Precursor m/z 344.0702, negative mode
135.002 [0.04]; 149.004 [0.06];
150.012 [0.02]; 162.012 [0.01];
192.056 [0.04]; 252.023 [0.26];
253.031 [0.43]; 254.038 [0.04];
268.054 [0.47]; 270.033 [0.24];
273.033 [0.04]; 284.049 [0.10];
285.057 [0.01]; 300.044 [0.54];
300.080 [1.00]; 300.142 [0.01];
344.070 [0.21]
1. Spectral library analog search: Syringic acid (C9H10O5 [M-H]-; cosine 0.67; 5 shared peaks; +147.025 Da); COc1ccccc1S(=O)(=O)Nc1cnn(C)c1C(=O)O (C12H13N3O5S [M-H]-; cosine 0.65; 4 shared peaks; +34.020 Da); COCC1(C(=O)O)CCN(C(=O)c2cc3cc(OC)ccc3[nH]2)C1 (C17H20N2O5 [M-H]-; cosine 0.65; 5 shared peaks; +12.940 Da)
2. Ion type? [M-H]-
3. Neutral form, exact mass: 345.0783
4. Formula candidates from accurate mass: C13H13F2N3O6 (+0.7 ppm), C16H15N3O4S (-2.5 ppm), C10H14F3N3O7 (-2.6 ppm), C15H18F2NO2PS (+3.1 ppm), C16H12FN3O5 (+4.0 ppm); 47 CHNOPSFCl formulas within 5 ppm
5. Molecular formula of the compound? C16H15N3O4S
6. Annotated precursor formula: C16H14N3O4S-
7. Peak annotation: 300.080 C15H14N3O2S-, 300.044 C14H10N3O3S-, 284.049 C14H10N3O2S-, 270.033 C13H8N3O2S-, 268.054 C14H10N3OS-, 254.038 C13H8N3OS-, 252.023 C13H6N3OS-, 149.004 C6H3N3S-
8. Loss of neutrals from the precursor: CO2 (carbon dioxide) to 300.080
9. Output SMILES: COc1ccc(CNc2ncnc3c(C(=O)O)csc23)c(OC)c1
10. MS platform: Orbitrap ID-X
11. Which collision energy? NCE 30%
